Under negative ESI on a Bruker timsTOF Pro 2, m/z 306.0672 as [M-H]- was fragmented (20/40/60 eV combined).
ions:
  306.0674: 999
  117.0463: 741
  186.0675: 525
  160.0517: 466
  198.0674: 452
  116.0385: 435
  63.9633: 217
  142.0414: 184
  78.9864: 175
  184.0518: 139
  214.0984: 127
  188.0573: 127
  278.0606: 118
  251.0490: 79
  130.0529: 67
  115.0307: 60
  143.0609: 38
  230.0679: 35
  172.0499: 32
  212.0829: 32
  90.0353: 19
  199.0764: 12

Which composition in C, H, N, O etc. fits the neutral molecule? C12H13N5O3S. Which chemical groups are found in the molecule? amide, benzene ring. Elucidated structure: O=C(NC1CCS(=O)(=O)C1)c1cccc(-n2cnnn2)c1.
